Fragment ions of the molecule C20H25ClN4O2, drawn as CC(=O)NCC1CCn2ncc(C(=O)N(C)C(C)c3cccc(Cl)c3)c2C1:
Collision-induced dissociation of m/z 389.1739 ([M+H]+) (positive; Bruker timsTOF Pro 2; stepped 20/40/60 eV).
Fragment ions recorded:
strong (>30%): 220.109 202.098
medium (5-30%): 251.151 161.072 139.032 389.174 103.055
weak (<5%): 145.077
